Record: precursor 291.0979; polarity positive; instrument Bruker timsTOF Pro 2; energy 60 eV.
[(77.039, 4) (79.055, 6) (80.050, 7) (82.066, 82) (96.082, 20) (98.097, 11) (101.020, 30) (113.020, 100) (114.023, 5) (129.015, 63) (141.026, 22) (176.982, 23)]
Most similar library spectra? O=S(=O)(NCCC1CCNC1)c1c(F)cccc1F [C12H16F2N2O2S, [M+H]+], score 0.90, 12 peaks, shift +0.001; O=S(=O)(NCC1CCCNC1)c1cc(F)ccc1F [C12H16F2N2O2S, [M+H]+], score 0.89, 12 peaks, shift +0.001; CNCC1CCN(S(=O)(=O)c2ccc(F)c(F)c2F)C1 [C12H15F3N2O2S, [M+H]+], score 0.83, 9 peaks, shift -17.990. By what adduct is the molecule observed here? [M+H]+. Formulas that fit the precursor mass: C14H14N2O5 (+1.2 ppm), C12H16F2N2O2S (+2.0 ppm), C9H14F4N2O4 (+5.7 ppm); 44 CHNOPSFCl formulas within 10 ppm. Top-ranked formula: C12H16F2N2O2S. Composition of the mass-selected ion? C12H17F2N2O2S+. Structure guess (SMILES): c1(F)cccc(F)c1S(=O)(=O)NCC1CCCNC1.
